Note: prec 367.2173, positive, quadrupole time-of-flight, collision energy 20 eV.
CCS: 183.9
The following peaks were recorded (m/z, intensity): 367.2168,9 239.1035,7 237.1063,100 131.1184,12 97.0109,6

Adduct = [M+H]+
Formula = C18H30N4O2S
Rdbe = 6
Groups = amide, tertiary amine, urea, piperidine, thiophene
Smiles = C1CCN(Cc2cccs2)CC1CNC(=O)N(CC)CC(=O)NCC
